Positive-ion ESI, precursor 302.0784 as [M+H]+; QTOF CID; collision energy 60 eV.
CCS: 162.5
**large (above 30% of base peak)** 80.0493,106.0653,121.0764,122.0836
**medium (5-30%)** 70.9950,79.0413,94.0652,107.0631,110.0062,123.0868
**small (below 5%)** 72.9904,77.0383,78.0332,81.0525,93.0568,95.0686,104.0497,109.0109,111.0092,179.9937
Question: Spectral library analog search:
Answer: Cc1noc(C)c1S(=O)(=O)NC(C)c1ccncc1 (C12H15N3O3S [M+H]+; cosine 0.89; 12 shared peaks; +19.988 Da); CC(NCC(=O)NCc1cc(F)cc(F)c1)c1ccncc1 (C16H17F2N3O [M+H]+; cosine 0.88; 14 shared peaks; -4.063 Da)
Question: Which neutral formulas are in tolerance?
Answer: C15H15N3S2 (+1.3 ppm), C14H20ClNS2 (-4.8 ppm), C10H21FNO2PS2 (-8.0 ppm), C17H13F2NS (-8.5 ppm); 48 CHNOPSFCl formulas within 10 ppm
Question: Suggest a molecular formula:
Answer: C15H15N3S2
Question: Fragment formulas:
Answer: 121.0764 C7H9N2+; 106.0653 C7H8N+; 80.0493 C5H6N+
Question: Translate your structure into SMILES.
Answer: C(NC(C)c1ccncc1)c1csc(-c2cccs2)n1
Question: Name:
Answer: [1-(pyridin-4-yl)ethyl]({[2-(thiophen-2-yl)-1,3-thiazol-4-yl]methyl})amine
